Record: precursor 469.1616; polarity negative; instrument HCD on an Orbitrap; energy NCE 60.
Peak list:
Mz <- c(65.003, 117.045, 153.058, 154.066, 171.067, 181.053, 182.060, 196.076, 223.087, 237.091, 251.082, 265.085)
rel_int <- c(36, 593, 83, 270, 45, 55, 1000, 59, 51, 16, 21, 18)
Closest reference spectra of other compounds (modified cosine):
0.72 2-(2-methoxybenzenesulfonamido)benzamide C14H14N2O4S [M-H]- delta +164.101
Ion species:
[M+HCOO]-
Neutral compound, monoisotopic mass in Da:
424.1648
Write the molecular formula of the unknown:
C24H20N6O2
Which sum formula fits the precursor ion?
C25H21N6O4-
Structure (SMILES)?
Cc1ccc(-c2cc(C(=O)NCc3nncn3-c3ccccc3)c3c(C)noc3n2)cc1
